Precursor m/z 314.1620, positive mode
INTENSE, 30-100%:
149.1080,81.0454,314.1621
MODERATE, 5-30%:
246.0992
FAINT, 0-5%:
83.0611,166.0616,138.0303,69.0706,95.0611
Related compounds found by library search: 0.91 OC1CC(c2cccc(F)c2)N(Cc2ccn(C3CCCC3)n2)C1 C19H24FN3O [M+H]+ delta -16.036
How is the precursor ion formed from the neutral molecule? [M+H]+
Candidate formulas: C16H19N5O2 (+2.7 ppm), C12H27NO6S (-3.8 ppm), C13H25F2NO3S (+7.7 ppm), C9H24FN7S2 (+9.1 ppm), C13H20F5N3 (-9.6 ppm); 27 CHNOPSFCl formulas within 10 ppm
Formula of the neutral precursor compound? C16H19N5O2
Give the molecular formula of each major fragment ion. 246.0992 C11H12N5O2+, 149.1080 C9H13N2+, 81.0454 C4H5N2+
Structure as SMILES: n1(Cc2ccn(C3CCCC3)n2)c(=O)c(C#N)cn(CC)c1=O
Any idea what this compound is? 3-[(1-cyclopentyl-1H-pyrazol-3-yl)methyl]-1-ethyl-2,4-dioxo-1,2,3,4-tetrahydropyrimidine-5-carbonitrile
Instrument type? Bruker timsTOF Pro 2
Collision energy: 20/40/60 eV combined
Collision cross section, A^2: 177.0
